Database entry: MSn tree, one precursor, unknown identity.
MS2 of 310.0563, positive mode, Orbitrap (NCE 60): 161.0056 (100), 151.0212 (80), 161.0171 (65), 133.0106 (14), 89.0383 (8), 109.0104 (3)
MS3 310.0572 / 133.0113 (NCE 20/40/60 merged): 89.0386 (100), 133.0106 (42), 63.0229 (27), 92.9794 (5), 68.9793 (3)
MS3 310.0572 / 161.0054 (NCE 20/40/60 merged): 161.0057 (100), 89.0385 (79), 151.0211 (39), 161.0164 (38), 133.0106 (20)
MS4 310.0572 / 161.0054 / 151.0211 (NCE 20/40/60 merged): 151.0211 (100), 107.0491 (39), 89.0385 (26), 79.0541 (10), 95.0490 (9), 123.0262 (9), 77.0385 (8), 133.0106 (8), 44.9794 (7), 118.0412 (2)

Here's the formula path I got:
C14H16NO3S2+, minus C6H11NO3S gives C8H5S+
C14H16NO3S2+, minus C5H11NO2S gives C9H5OS+
{"adduct": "[M+H]+", "formula": "C14H15NO3S2", "smiles": "CS(=O)(=O)C1CCN(C(=O)c2ccc3sccc3c2)C1"}
